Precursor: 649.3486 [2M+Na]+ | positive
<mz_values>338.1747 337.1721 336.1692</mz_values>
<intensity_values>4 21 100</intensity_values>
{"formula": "C18H23N3O2", "fragments": "336.1692 C18H23N3NaO2+", "instrument": "Bruker timsTOF Pro 2", "collision_energy": "40 eV", "ccs": "262.2"}
